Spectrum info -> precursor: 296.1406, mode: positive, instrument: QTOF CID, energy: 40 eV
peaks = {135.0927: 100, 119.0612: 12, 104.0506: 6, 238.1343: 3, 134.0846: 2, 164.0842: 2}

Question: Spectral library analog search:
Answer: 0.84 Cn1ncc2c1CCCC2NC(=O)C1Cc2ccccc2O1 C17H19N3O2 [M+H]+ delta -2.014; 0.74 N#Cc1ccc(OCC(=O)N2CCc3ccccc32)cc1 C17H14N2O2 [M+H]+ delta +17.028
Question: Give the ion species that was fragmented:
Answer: [M+H]+
Question: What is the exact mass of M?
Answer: 295.1321
Question: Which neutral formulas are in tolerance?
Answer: C11H23Cl2N5 (+0.9 ppm), C17H17N3O2 (+4.2 ppm), C9H21N5O4S (+6.4 ppm), C14H21N3O2S (-7.2 ppm), C12H15F2N7 (-8.1 ppm); 23 CHNOPSFCl formulas within 10 ppm
Question: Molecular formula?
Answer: C17H17N3O2
Question: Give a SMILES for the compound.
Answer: O=C(NC1(c2ccccc2)COC1)c1ccnc(C2CC2)n1
